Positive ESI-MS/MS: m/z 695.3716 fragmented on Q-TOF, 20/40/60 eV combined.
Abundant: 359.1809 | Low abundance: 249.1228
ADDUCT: [2M+Na]+
NEUTRAL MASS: 336.1910
FORMULA: C15H24N6O3
GROUPS: urea; morpholine
SMILES: CC1(C)CN(C(=O)NCc2nnnn2C2CC2)CC2(CCOC2)O1
